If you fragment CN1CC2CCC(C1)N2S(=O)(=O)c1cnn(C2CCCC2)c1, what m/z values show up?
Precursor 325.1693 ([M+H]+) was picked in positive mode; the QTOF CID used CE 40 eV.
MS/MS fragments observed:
strong (>30%): 257.107 [C10H17N4O2S+] 325.170 [C15H25N4O2S+]
medium (5-30%): 82.066 [C5H8N+] 96.081 [C6H10N+] 110.097 [C7H12N+] 125.108 [C7H13N2+] 130.991 [C3H3N2O2S+] 199.054 [C8H11N2O2S+]
